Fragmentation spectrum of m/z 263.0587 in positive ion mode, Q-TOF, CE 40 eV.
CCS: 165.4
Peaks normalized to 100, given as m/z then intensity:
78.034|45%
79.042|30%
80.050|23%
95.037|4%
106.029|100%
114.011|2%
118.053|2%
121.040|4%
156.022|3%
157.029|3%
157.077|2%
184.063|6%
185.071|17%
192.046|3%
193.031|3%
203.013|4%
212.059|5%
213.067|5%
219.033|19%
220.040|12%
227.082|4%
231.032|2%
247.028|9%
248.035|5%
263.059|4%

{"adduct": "[M+H]+", "formula": "C13H11ClN2O2", "smiles": "COc1cc(NC(=O)c2cccnc2)ccc1Cl"}
